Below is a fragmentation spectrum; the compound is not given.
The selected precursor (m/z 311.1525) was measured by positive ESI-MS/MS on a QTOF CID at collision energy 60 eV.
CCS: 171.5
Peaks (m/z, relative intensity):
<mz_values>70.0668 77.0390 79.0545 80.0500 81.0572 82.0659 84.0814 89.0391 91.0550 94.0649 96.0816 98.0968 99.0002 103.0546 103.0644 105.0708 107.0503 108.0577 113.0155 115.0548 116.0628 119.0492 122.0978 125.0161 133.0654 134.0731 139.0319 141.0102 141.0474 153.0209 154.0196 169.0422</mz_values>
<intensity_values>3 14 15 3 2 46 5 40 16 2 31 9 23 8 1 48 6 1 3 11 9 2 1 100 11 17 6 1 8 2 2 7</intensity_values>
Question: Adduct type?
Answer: [M+H]+
Question: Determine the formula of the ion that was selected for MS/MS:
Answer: C16H24ClN2O2+
Question: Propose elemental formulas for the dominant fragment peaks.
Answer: 125.0161 C7H6Cl+; 105.0708 C8H9+; 96.0816 C6H10N+; 89.0391 C7H5+; 82.0659 C5H8N+
Question: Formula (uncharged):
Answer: C16H23ClN2O2
Question: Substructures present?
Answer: amide, primary amine, benzene ring, piperidine, aryl chloride
Question: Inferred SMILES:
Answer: C(C)(Oc1cc(C)ccc1Cl)C(=O)N1CCC(N)CC1C
